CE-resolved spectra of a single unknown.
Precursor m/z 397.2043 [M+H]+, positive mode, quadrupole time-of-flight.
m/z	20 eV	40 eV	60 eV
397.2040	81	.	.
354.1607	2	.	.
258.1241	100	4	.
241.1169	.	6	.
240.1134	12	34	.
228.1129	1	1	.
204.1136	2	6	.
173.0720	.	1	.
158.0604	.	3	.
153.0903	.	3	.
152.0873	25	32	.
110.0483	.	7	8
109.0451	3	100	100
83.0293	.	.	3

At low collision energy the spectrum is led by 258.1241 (C14H16N3O2+); at high energy, 109.0451 (C7H6F+) takes over.
1. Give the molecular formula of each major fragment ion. 258.1241 C14H16N3O2+; 240.1134 C14H14N3O+; 152.0873 C9H11FN+; 109.0451 C7H6F+
2. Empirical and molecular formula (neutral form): C22H25FN4O2
3. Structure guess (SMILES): Cc1c(NC(=O)CCN(C)Cc2ccc(F)cc2)c(=O)n(-c2ccccc2)n1C
